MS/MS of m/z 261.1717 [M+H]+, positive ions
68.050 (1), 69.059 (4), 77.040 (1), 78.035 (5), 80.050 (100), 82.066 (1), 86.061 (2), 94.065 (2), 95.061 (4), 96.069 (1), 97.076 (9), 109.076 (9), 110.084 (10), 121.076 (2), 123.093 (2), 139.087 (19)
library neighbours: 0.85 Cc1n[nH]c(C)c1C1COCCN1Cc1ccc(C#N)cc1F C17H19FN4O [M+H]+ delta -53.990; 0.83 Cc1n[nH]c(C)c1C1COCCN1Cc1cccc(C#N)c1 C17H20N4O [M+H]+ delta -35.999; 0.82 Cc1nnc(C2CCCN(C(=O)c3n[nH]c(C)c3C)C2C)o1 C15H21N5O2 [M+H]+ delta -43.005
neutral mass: 260.1637
candidate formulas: C14H20N4O (+2.7 ppm), C14H28S2 (+4.5 ppm), C9H20F4N4 (+7.7 ppm); 8 CHNOPSFCl formulas within 10 ppm
formula: C14H20N4O
fragments: 139.087 C7H11N2O+, 110.084 C6H10N2+, 109.076 C6H9N2+, 97.076 C5H9N2+, 80.050 C5H6N+
smiles: Cc1n[nH]c(C)c1C1COCCN1Cc1cc[nH]c1
instrument: Bruker timsTOF Pro 2
collision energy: 60 eV
ccs: 160.2
